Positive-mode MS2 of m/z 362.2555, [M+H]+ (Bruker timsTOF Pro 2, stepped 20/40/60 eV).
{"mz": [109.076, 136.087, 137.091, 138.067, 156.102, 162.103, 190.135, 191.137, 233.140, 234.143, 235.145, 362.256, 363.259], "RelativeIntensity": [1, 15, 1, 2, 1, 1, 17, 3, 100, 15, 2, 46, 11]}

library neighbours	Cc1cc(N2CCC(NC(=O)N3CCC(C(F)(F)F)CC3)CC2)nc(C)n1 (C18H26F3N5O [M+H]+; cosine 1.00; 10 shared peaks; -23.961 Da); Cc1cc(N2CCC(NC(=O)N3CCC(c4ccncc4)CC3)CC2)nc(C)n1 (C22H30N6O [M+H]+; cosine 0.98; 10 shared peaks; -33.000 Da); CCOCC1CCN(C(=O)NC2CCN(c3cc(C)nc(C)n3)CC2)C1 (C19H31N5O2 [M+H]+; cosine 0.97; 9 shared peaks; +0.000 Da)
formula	C19H31N5O2
smiles	COCC1CCN(C(=O)NC2CCN(c3cc(C)nc(C)n3)CC2)CC1
